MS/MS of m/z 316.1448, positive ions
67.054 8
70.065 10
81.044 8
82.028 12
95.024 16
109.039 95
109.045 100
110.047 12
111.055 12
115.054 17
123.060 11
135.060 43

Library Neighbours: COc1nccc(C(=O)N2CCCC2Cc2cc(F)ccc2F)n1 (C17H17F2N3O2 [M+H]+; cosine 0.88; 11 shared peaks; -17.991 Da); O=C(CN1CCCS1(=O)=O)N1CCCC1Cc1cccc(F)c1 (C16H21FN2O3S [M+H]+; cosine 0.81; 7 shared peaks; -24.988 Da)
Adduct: [M+H]+
Candidate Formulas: C20H17N3O (+1.1 ppm), C12H18F5N3O (+1.7 ppm), C13H27Cl2NO3 (+2.3 ppm), C17H18FN3O2 (-2.5 ppm), C19H22ClNO (-4.7 ppm); 19 CHNOPSFCl formulas within 5 ppm
Formula: C17H18FN3O2
Fragments: 135.060 C9H8F+; 115.054 C9H7+; 111.055 C5H7N2O+; 110.047 C5H6N2O+; 109.045 C7H6F+; 109.039 C5H5N2O+; 95.024 C4H3N2O+; 82.028 C4H4NO+
Groups: amide, methoxy, benzene ring, pyrrolidine, pyrimidine, aryl fluoride
Smiles: COc1nccc(C(=O)N2CCCC2Cc2cccc(F)c2)n1
Instrument: Orbitrap ID-X
Collision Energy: NCE 60%
